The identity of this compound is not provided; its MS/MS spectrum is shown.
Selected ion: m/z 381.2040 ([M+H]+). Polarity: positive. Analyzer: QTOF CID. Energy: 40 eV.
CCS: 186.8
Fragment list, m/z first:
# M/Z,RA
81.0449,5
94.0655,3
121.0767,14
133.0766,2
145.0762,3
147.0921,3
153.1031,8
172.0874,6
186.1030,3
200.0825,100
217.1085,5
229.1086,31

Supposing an [M+H]+ ion, M works out to 381.2040 - 1.0073 = 380.1967 Da.
There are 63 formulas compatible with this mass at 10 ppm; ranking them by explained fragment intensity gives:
C17H25FN6O3 -1.3 ppm, 100%
C20H24N6O2 +1.7 ppm, 100%
C18H29N4O3P -2.6 ppm, 100%
C15H25ClN10 +4.0 ppm, 96%
C15H27F3N6S -0.7 ppm, 89%
Tie-break: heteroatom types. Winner C20H24N6O2 (+1.7 ppm, RDBE 12); runner-up C17H25FN6O3 needs more element kinds.
Identify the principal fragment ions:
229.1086 C12H13N4O+, loss of C8H12N2O
200.0825 C11H10N3O+, loss of C9H15N3O
172.0874 C10H10N3+, loss of C10H15N3O2
153.1031 C8H13N2O+, loss of C12H12N4O
121.0767 C7H9N2+, loss of C13H16N4O2
Portions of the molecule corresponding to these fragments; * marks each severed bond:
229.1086 *CNC(=O)c1cnn(-c2ccccn2)c1CC
200.0825 *C(=O)c1cnn(-c2ccccn2)c1CC
172.0874 *c1cnn(-c2ccccn2)c1CC
153.1031 *C1CCCOC1c1cn[nH]c1
Everything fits CCc1c(C(=O)NCC2CCCOC2c2cn[nH]c2)cnn1-c1ccccn1, a C20H24N6O2 molecule.
